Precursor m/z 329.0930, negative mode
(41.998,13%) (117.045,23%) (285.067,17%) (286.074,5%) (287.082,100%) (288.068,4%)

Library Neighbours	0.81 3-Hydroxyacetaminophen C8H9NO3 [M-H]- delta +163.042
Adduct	[M-H]-
Formula	C20H14N2O3
Fragments	287.082 C18H11N2O2-; 286.074 C18H10N2O2-; 285.067 C18H9N2O2-; 117.045 C7H5N2-; 41.998 CNO-
Diagnostic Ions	41.998 = cyanate
Smiles	c1(NC(C)=O)ccc2c(c1)C(=O)N(c1ccc3ccccc3c1)C2=O
Instrument	Orbitrap ID-X
Collision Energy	60% (normalized)
